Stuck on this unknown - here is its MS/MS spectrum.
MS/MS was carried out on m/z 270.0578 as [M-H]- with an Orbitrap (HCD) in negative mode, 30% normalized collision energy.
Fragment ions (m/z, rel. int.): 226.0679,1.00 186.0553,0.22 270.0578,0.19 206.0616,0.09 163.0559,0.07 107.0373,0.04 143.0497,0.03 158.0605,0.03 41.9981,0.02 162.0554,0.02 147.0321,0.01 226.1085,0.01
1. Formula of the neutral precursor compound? C12H11F2NO4
2. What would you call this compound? 5-(3,3-difluorocyclobutaneamido)-2-hydroxybenzoic acid
3. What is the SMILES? O=C(O)c1cc(NC(=O)C2CC(F)(F)C2)ccc1O
